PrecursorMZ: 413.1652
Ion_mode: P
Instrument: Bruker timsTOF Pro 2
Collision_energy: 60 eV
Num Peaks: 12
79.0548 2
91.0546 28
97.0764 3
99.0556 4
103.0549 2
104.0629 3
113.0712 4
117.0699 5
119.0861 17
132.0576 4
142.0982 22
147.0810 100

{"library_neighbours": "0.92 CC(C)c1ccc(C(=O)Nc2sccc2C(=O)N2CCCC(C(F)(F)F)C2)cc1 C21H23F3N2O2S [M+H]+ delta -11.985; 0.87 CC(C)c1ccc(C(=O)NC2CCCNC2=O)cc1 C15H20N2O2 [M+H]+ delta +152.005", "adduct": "[M+H]+", "formula": "C21H24N4O3S", "groups": "amide, urea, benzene ring, piperazine, thiophene", "smiles": "CC(C)c1ccc(C(=O)Nc2sccc2C(=O)N2CCN3C(=O)NCC3C2)cc1"}
